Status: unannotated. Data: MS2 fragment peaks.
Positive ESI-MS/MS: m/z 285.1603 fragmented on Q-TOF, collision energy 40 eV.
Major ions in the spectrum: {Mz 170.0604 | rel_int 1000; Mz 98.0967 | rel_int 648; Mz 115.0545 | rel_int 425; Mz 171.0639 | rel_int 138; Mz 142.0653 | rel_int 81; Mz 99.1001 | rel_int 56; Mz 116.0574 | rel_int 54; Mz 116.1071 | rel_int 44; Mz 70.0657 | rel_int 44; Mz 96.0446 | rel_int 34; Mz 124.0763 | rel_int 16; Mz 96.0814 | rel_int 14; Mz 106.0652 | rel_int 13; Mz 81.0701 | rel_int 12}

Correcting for [M+H]+, the parent compound comes out at 285.1603 - 1.0073 = 284.1530 Da.
Got 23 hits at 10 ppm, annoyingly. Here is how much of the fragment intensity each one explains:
C8H22FN6O2P +1.5 ppm, 90%
C17H20N2O2 +1.9 ppm, 90%
C7H18F2N8O2 +3.3 ppm, 90%
C9H24N4O4S +4.2 ppm, 70%
C10H17FN8O +7.3 ppm, 89%
Coverage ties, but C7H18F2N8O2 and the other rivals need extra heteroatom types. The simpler C17H20N2O2 is right (+1.9 ppm; RDBE 9).
Main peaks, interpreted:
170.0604 C11H8NO+, loss of C6H13NO
142.0653 C10H8N+, loss of C7H13NO2
116.1071 C6H14NO+, loss of C11H7NO
98.0967 C6H12N+, loss of C11H9NO2
96.0446 C5H6NO+, loss of C12H15NO
70.0657 C4H8N+, loss of C13H13NO2
Annotation: CC1(O)CCCN(C(=O)c2ccc(-c3ccccc3)[nH]2)C1, C17H20N2O2
Isomeric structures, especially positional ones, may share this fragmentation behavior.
